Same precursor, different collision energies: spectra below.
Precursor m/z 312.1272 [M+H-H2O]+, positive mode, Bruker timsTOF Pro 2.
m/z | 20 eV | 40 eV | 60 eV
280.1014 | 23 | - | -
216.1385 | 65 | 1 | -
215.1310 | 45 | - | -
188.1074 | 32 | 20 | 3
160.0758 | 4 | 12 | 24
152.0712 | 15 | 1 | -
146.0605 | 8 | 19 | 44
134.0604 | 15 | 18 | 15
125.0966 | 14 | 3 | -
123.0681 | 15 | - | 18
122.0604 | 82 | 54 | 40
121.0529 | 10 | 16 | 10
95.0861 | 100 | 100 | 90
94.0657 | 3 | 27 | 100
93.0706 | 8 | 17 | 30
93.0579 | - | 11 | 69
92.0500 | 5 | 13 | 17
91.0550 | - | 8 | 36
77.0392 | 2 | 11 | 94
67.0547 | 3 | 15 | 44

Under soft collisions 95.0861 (C7H11+) leads; under hard collisions 94.0657 (C6H8N+) leads.
{"fragments": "280.1014 C14H18NO3S+; 125.0966 C8H13O+; 123.0681 C7H9NO+; 122.0604 C7H8NO+; 121.0529 C7H7NO+; 95.0861 C7H11+; 94.0657 C6H8N+; 93.0706 C7H9+", "formula": "C15H23NO5S", "smiles": "c1ccc(CO)c(NS(=O)(=O)CC(OC)C2CCCC2)c1O", "name": "2-cyclopentyl-N-[2-hydroxy-6-(hydroxymethyl)phenyl]-2-methoxyethane-1-sulfonamide"}
